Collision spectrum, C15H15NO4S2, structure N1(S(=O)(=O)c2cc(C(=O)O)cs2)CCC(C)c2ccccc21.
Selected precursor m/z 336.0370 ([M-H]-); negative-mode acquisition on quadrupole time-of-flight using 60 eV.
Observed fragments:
strong (>30%): 146.0978 [C10H12N-] 144.0815 [C10H10N-] 142.0667 128.0508 [C9H6N-]
medium (5-30%): 80.9807 [C4HS-]
CCS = 175.1
